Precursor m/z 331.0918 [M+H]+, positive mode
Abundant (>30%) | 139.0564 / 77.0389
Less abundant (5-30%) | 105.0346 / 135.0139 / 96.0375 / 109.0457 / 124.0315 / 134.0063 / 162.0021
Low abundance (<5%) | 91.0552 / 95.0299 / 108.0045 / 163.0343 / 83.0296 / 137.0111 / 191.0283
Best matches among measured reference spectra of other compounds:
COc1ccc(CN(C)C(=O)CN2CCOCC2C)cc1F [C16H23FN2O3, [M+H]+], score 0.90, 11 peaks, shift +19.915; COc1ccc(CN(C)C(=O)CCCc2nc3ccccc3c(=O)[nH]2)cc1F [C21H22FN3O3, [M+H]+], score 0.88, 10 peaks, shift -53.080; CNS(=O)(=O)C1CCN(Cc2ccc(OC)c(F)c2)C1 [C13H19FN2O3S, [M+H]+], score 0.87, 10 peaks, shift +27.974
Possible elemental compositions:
C8H17F2N6O2PS (+1.8 ppm), C17H15FN2O2S (+2.1 ppm), C10H18ClF2N4O2P (+6.4 ppm); 82 CHNOPSFCl formulas within 10 ppm
Suggest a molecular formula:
C17H15FN2O2S
Interpreted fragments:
139.0564 C8H8FO+; 135.0139 C7H5NS+; 109.0457 C7H6F+; 96.0375 C6H5F+; 77.0389 C6H5+
Hallmark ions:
109.0457 = fluorobenzyl, 77.0389 = phenyl
Identify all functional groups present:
amide, methoxy, benzene ring, thiazole, aryl fluoride
Inferred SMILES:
COc1ccc(CN(C)C(=O)c2ccc3ncsc3c2)cc1F
MS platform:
Bruker timsTOF Pro 2
CE:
60 eV
Collision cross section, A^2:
178.8
